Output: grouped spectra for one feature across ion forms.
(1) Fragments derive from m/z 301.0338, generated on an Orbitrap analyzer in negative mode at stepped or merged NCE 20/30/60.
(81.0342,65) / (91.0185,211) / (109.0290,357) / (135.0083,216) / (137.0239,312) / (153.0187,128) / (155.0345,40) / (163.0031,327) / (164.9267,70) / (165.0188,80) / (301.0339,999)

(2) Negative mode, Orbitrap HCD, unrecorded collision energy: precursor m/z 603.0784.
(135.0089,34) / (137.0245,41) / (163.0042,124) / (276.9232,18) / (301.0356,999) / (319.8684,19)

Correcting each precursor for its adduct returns 302.0411 from 301.0338 as [M-H]-; 302.0428 from 603.0784 as [2M-H]-.
Formula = C15H10O7
Fragments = from the [2M-H]- precursor, 301.0356 C15H9O7-
Np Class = Shikimates and Phenylpropanoids / Flavonoids / Flavonols
Name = Robinetin
Smiles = O=c1c(O)c(-c2cc(O)c(O)c(O)c2)oc2cc(O)ccc12
